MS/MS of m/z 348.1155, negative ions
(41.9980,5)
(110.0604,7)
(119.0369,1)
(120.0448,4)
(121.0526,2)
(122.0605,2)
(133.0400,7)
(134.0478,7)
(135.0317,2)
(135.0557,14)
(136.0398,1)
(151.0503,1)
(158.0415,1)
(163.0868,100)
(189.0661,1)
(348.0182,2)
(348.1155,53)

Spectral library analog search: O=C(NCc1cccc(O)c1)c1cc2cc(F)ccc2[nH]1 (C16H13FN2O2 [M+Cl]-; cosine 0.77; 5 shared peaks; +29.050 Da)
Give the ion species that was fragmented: [M-H]-
Exact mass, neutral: 349.1238
Provide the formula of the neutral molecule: C17H17F2N3O3
Any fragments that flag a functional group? 41.9980 = cyanate
Moieties: amide; benzene ring
Structure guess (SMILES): CC(C(=O)Nc1cccc(OC(F)F)c1)n1nc2c(cc1=O)CCC2
Instrument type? Orbitrap ID-X
CE: NCE 20
